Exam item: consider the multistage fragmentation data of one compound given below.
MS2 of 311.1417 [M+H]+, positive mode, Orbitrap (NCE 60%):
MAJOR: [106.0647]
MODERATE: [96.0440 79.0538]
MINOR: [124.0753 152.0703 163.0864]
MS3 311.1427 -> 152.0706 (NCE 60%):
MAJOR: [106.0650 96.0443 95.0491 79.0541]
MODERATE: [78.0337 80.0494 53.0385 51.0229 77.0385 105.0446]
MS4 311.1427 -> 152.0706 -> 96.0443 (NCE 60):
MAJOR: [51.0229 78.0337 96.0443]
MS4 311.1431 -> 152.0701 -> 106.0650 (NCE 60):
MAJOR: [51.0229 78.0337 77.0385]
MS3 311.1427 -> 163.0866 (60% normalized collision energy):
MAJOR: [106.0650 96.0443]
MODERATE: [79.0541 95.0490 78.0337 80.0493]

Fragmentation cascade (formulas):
C15H23N2O3S+ -(C6H12O2S)-> C9H11N2O+
Elemental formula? C15H22N2O3S
Enter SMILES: CCc1cccnc1C(=O)N1CCCC(S(C)(=O)=O)CC1
